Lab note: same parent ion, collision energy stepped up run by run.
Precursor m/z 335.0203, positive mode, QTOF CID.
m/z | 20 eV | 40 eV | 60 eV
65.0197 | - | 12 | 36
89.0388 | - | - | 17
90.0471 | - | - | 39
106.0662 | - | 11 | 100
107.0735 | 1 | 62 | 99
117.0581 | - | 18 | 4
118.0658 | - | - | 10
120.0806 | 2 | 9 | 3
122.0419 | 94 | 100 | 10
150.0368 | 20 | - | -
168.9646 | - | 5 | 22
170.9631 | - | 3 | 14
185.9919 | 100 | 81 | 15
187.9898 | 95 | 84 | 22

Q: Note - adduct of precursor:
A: [M+H]+
Q: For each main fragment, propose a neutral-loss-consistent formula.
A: 168.9646 C7H6Br+; 150.0368 C5H6F2NO2+; 122.0419 C4H6F2NO+; 107.0735 C7H9N+; 106.0662 C4H9FNO+; 89.0388 C7H5+; 65.0197 C2H3F2+
Q: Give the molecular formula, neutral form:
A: C12H13BrF2N2O2
Q: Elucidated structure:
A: Cc1cc(Br)ccc1NC(=O)CNC(=O)C(C)(F)F
Q: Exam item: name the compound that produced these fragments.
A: N-{[(4-bromo-2-methylphenyl)carbamoyl]methyl}-2,2-difluoropropanamide
